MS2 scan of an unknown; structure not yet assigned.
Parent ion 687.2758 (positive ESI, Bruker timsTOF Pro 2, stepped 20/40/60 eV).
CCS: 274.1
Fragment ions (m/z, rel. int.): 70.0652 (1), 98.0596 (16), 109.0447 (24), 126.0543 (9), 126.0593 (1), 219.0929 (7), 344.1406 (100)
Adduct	[2M+H]+
Formula	C18H18FN3O3
Smiles	O=C(CN1CCCC1=O)Nc1ccc(=O)n(Cc2cccc(F)c2)c1
